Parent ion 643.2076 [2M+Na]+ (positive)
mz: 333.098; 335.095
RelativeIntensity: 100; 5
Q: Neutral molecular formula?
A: C15H19ClN2O3
Q: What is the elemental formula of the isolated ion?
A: C30H38Cl2N4NaO6+
Q: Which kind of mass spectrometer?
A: Bruker timsTOF Pro 2
Q: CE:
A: 40 eV
Q: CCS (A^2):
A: 244.0
